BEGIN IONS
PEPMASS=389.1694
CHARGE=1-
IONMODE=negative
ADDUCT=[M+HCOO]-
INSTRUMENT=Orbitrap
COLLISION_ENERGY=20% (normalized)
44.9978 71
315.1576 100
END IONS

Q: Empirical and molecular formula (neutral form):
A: C15H20N8O2
Q: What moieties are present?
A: amide, tertiary amine, pyridine, piperazine
Q: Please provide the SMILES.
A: CN(C)CC(=O)N1CCN(C(=O)c2ccc(-n3cnnn3)cn2)CC1
